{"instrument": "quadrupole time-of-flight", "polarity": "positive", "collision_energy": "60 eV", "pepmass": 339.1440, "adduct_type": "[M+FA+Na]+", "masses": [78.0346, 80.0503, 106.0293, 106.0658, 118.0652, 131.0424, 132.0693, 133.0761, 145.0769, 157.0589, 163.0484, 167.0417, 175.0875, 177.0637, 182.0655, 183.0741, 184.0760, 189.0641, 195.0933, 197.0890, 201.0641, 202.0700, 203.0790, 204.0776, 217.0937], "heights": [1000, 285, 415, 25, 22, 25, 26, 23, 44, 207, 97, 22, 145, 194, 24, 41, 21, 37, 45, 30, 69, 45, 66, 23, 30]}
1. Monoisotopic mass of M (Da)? 270.1481
2. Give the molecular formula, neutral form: C15H18N4O
3. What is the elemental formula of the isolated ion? C16H20N4NaO3+
4. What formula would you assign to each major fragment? 175.0875 C10H11N2O+, 145.0769 C9H9N2+, 80.0503 C5H6N+, 78.0346 C5H4N+
5. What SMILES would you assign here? OCC(Nc1ncnc2c1CCCC2)c1ccccn1
